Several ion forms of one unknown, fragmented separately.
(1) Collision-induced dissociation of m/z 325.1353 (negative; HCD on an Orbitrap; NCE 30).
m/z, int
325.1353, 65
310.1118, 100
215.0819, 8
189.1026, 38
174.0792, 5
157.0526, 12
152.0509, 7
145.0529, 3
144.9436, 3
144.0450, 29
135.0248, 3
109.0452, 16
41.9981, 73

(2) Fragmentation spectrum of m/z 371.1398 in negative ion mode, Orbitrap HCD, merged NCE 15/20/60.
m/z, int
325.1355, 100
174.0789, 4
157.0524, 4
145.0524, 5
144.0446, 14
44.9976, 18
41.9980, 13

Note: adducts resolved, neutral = 326.1426 from 325.1353 as [M-H]-; 326.1416 from 371.1398 as [M+HCOO]-.
- Which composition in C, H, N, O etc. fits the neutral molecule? C19H19FN2O2
- What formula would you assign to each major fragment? from the [M+HCOO]- precursor, 174.0789 C10H10N2O-, 157.0524 C10H7NO-, 145.0524 C9H7NO-, 144.0446 C9H6NO-, 41.9980 CNO-
- Proposed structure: COc1ccc2[nH]cc(CCNC(=O)Cc3ccc(F)cc3)c2c1
